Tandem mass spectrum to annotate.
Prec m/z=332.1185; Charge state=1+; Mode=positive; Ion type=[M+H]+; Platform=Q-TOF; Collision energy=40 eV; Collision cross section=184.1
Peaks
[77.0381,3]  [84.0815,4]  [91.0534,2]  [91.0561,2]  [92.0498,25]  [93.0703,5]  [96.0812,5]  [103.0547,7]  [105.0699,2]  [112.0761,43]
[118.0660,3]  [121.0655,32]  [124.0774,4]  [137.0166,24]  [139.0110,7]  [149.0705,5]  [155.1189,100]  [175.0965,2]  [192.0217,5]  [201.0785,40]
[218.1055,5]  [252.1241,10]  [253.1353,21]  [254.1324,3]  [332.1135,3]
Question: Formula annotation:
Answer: C15H17N5O2S
Question: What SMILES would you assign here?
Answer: c1(S(C)(=O)=O)ccc(CNc2ccc3nnc(C)n3n2)cc1C
Question: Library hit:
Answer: N-[(4-methanesulfonyl-3-methylphenyl)methyl]-3-methyl-[1,2,4]triazolo[4,3-b]pyridazin-6-amine
